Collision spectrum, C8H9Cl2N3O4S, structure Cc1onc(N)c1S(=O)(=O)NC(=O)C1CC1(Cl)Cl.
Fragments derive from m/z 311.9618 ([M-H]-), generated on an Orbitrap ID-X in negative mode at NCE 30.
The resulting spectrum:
(41.998 | 6) CNO-, (97.041 | 6) C4H5N2O-, (111.020 | 5), (161.003 | 28) C4H5N2O3S-, (176.014 | 100) C4H6N3O3S-, (200.014 | 4) C6H6N3O3S-, (275.986 | 19) C8H7ClN3O4S-, (311.963 | 11) C8H8Cl2N3O4S-
